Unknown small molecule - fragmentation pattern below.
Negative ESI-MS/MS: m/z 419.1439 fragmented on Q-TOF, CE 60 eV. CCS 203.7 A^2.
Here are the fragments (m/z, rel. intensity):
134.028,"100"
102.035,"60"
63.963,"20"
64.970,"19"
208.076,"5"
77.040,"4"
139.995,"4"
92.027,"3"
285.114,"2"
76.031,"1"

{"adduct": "[M-H]-", "formula": "C24H24N2O3S", "groups": "amide, sulfonamide, benzene ring, pyrrolidine", "smiles": "O=C(NC(c1ccccc1)c1ccccc1)c1cccc(S(=O)(=O)N2CCCC2)c1"}
